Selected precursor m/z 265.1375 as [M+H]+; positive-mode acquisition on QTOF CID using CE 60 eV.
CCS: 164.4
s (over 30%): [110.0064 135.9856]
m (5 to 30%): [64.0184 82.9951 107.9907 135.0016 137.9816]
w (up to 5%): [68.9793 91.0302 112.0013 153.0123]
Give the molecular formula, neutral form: C14H20N2OS. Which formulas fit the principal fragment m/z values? 135.9856 C6H2NOS+; 110.0064 C5H4NS+; 107.9907 C5H2NS+. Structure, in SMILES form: CCCCN(C(=O)c1cc(C#N)cs1)C(C)CC. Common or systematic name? N-(butan-2-yl)-N-butyl-4-cyanothiophene-2-carboxamide.
